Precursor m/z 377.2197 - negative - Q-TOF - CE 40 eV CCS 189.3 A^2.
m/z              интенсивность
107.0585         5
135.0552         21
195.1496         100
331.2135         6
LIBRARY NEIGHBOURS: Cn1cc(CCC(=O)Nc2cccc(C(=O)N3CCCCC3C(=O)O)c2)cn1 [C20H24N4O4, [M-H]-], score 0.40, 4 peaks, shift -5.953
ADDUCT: [M+HCOO]-
FORMULA: C18H28N4O2
NEUTRAL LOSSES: CH2O2 (formic acid from the adduct) to 331.2135
GROUPS: amide, piperidine, pyrazole
SMILES: Cc1n[nH]c(C)c1CC(=O)N1CCCC(NC(=O)C2CCCC2)C1
